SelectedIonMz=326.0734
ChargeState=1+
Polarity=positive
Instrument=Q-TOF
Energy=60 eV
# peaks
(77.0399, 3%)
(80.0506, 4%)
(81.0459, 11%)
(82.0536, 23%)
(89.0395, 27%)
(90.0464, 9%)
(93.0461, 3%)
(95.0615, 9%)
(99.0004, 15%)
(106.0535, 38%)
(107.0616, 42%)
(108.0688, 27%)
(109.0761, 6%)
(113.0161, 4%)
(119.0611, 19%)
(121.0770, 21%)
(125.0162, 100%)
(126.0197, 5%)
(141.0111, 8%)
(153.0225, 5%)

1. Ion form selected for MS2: [M+H]+
2. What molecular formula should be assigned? C14H16ClN3O2S
3. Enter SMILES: c1c(C)ccc(S(=O)(=O)N2CCCC2c2ncc[nH]2)c1Cl
